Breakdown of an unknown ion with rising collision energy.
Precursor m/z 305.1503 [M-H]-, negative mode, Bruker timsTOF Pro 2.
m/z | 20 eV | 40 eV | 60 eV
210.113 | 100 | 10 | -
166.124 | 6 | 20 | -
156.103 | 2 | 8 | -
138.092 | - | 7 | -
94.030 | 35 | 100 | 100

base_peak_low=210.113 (C11H16NO3-); base_peak_high=94.030 (C5H4NO-)
Fragments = 210.113 C11H16NO3-; 166.124 C10H16NO-; 94.030 C5H4NO-
Formula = C16H22N2O4
Name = 3-{1-[3-(2-oxo-1,2-dihydropyridin-1-yl)propanoyl]piperidin-2-yl}propanoic acid
Smiles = O=C(CCn1ccccc1=O)N1CCCCC1CCC(=O)O
